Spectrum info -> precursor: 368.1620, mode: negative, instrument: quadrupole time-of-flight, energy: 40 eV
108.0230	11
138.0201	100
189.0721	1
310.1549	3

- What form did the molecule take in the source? [M-H]-
- MONOISOTOPIC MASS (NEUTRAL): 369.1689
- Candidate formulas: C13H29ClN5O3P (-1.0 ppm), C20H23N3O4 (+1.1 ppm), C19H26F2NO2P (+6.4 ppm); 67 CHNOPSFCl formulas within 10 ppm
- Best-fit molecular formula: C20H23N3O4
- Precursor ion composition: C20H22N3O4-
- What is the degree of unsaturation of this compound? 11
- Which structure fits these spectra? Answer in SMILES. O=C(COc1ccc([N+](=O)[O-])cc1)NC1CCCN(Cc2ccccc2)C1
- Any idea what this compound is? N-(1-benzylpiperidin-3-yl)-2-(4-nitrophenoxy)acetamide
